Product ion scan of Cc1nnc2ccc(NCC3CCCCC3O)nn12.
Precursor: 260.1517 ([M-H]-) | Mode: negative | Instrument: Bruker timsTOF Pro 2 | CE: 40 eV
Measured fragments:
mass/charge	Relative intensity
95.051	0.08
97.066	0.09
106.042	0.04
121.052	0.09
132.045	0.16
133.053	0.26
148.063	1.00
